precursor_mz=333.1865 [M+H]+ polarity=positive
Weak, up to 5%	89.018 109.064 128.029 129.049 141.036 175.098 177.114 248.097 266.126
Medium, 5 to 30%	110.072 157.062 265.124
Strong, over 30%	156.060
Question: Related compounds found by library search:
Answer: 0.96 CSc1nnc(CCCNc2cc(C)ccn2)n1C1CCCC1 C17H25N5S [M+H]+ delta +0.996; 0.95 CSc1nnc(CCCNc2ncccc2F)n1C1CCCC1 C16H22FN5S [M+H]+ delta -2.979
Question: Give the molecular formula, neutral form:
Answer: C16H24N6S
Question: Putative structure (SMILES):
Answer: CSc1nnc(CCCNc2nccc(C)n2)n1C1CCCC1
Question: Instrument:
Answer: Bruker timsTOF Pro 2
Question: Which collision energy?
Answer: 40 eV
Question: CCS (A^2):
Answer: 181.2
